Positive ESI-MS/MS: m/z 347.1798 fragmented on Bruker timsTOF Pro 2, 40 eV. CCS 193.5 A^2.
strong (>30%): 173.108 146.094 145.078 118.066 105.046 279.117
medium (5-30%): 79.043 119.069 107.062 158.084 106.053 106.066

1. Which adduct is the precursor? [M+H]+
2. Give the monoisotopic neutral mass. 346.1715
3. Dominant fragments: 279.117 C14H19N2O2S+; 173.108 C11H13N2+; 118.066 C8H8N+; 105.046 C6H5N2+; 79.043 C5H5N+
4. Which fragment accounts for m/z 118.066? C8H8N+
5. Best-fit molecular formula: C19H26N2O2S
6. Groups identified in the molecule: sulfonamide; pyridine
7. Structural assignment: O=S(=O)(CC1CC2(CCC2)C1)N1CC2(CCC2)C1c1ccncc1
